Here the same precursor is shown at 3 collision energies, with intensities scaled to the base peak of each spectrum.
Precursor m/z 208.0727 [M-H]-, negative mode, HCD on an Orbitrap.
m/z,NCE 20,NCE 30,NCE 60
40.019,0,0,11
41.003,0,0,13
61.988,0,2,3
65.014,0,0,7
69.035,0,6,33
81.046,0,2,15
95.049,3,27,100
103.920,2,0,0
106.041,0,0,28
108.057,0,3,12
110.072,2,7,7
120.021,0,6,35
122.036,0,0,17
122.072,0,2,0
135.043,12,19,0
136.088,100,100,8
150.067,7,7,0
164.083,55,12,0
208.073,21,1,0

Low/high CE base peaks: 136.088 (C7H10N3-) / 95.049 (C4H5N3-).
{"fragments": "164.083 C8H10N3O-, 136.088 C7H10N3-, 135.043 C6H5N3O-, 122.036 C5H4N3O-, 120.021 C5H2N3O-, 108.057 C5H6N3-, 106.041 C5H4N3-, 95.049 C4H5N3-", "formula": "C9H11N3O3", "smiles": "Cc1cc2n(n1)CCC(=O)N2CC(=O)O", "name": "2-{2-methyl-5-oxo-4H,5H,6H,7H-pyrazolo[1,5-a]pyrimidin-4-yl}acetic acid"}
